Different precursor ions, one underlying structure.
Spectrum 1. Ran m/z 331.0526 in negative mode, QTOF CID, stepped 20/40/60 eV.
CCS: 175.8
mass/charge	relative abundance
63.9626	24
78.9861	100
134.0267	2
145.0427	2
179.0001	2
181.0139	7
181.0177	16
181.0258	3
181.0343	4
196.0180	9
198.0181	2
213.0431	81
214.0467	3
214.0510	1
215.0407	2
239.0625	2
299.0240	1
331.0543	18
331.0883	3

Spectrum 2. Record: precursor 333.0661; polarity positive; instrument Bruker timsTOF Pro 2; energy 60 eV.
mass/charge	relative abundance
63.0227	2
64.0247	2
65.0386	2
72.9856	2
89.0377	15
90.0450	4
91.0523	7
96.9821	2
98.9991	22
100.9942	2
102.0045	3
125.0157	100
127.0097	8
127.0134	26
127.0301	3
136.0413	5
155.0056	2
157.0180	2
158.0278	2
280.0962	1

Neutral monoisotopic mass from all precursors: 332.0599 from 331.0526 as [M-H]-; 332.0588 from 333.0661 as [M+H]+.
Formula: C13H17ClN2O4S
Fragments: from the [M-H]- precursor, 213.0431 C9H10ClN2O2-, 196.0180 C9H7ClNO2-, 181.0177 C8H6ClN2O-, 78.9861 CH3O2S-, 63.9626 O2S-
Smiles: COc1ccc(Cl)cc1CNC(=O)NC1CCS(=O)(=O)C1
Name: 1-[(5-chloro-2-methoxyphenyl)methyl]-3-(1,1-dioxo-1lambda6-thiolan-3-yl)urea
